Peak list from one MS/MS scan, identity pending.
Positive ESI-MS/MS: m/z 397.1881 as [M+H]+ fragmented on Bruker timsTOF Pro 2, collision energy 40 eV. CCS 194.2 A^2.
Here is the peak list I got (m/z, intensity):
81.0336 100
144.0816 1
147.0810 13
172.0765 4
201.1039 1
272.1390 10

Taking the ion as [M+H]+, the neutral mass is 397.1881 - 1.0073 = 396.1808 Da.
Entry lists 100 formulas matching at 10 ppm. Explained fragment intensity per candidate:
C18H25FN4O5 -0.2 ppm, 100%
C14H24N10O2S +1.0 ppm, 100%
C19H29N2O5P -1.5 ppm, 100%
C20H29ClN2O4 -1.9 ppm, 100%
C21H24N4O4 +2.7 ppm, 100%
Rather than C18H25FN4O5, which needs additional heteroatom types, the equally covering C21H24N4O4 is selected (+2.7 ppm, RDBE 12).
Main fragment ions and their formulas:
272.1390 C15H18N3O2+, loss of C6H7NO2
147.0810 C10H11O+, loss of C11H14N4O3
81.0336 C5H5O+, loss of C16H20N4O3
Give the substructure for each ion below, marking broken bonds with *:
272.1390 *Cn1nc(C2OCCC2c2ccccc2)n(CC)c1=O
147.0810 *C1OCCC1c1ccccc1
81.0336 *Cc1ccco1
The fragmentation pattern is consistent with CCn1c(C2OCCC2c2ccccc2)nn(CC(=O)NCc2ccco2)c1=O, formula C21H24N4O4.
